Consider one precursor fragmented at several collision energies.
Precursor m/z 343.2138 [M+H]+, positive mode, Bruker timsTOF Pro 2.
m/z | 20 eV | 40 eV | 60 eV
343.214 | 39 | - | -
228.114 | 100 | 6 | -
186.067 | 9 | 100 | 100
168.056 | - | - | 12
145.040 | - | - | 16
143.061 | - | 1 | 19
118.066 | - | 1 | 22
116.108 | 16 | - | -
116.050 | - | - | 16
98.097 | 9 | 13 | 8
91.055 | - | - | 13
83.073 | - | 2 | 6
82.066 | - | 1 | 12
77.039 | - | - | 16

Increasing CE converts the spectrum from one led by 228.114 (C13H14N3O+) to one led by 186.067 (C10H8N3O+).
Q: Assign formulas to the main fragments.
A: 228.114 C13H14N3O+; 186.067 C10H8N3O+; 168.056 C10H6N3+; 143.061 C9H7N2+; 116.108 C6H14NO+; 98.097 C6H12N+; 82.066 C5H8N+; 77.039 C6H5+
Q: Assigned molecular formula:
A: C19H26N4O2
Q: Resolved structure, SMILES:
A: CC(C)n1nc(-c2ccccc2)cc1NC(=O)N(C)CC(O)C1CC1
